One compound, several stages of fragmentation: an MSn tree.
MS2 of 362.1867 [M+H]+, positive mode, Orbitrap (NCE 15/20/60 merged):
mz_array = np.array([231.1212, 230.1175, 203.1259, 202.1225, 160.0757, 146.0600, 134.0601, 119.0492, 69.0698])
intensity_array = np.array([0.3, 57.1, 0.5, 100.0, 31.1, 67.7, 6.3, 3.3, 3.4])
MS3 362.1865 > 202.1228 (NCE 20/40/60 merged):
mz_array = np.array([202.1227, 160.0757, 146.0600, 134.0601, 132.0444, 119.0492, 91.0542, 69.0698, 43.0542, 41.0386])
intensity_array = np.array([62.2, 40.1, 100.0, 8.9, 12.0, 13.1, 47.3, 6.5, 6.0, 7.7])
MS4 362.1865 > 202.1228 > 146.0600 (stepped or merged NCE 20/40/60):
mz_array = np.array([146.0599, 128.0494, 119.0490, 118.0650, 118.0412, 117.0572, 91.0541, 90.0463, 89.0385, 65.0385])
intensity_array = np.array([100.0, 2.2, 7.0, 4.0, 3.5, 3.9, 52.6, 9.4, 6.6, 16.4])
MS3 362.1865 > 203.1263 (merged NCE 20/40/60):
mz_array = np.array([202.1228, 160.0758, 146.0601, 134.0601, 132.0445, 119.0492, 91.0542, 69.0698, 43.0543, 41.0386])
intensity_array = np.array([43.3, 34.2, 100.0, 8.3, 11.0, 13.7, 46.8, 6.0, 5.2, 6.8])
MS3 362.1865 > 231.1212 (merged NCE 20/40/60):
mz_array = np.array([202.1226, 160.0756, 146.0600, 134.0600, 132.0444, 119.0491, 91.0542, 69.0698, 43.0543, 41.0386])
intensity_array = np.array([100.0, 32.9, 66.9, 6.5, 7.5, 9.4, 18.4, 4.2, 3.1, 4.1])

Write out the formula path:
C22H24N3O2+ -(C9H8N2O)-> C13H16NO+ -(C4H8)-> C9H8NO+
- Which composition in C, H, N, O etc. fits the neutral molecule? C22H23N3O2
- Inferred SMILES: CC(C)CC(C(=O)Nc1ccc2[nH]ccc2c1)N1Cc2ccccc2C1=O
